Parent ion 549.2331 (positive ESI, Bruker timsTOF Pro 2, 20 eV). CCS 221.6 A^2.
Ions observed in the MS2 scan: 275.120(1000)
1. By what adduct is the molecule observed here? [2M+H]+
2. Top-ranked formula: C15H15FN2O2
3. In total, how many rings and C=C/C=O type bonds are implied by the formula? 9
